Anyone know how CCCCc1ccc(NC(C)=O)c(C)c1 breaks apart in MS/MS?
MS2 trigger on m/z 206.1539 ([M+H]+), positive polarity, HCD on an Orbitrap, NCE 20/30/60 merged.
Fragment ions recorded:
41.0386 (52, C3H5+), 43.0178 (59, C2H3O+), 57.0698 (79, C4H9+), 91.0541 (66, C7H7+), 93.0571 (249), 106.0650 (20, C7H8N+), 107.0728 (75, C7H9N+), 108.0807 (677, C7H10N+), 109.0647 (28), 150.0914 (654, C9H12NO+), 164.1436 (266, C11H18N+), 206.1544 (999, C13H20NO+)
